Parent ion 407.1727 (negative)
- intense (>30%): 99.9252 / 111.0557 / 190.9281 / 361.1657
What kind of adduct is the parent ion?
[M+HCOO]-
State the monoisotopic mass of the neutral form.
362.1743
Formula:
C21H22N4O2
Key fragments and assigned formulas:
361.1657 C21H21N4O2-, 111.0557 C5H7N2O-
Resolved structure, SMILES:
Cc1ccc(NC(=O)N2CCCC2c2nc(-c3ccccc3C)no2)cc1
Instrument:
Orbitrap ID-X
Which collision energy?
NCE 15/20/60 merged
